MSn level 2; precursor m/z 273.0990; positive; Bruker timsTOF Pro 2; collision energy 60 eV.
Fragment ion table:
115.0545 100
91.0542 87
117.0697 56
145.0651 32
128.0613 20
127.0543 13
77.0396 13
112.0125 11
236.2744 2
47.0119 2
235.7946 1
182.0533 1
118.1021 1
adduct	[M+H]+
neutral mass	272.0909
precursor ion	C13H13N4O3+
fragments	145.0651 C10H9O+; 128.0613 C10H8+; 127.0543 C10H7+; 117.0697 C9H9+; 115.0545 C9H7+; 112.0125 C3H2N3O2+; 91.0542 C7H7+; 77.0396 C6H5+
diagnostic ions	77.0396 = phenyl
formula	C13H12N4O3
rdbe	10
groups	amide; benzene ring; furan
smiles	CC(NC(=O)c1nc(=O)[nH][nH]1)c1cc2ccccc2o1
